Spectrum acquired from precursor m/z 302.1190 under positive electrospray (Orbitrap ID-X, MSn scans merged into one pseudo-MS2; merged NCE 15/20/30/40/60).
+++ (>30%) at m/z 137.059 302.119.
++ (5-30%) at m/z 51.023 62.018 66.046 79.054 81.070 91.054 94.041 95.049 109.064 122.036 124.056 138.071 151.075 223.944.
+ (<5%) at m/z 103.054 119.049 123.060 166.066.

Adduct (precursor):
[M+H]+
What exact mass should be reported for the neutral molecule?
301.1114
Which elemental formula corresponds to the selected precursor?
C17H17FNO3+
Which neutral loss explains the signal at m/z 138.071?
C9H8O3
What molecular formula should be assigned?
C17H16FNO3
Structure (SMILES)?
COc1cccc2c1OC(C)C(=O)N(c1ccccc1F)C2
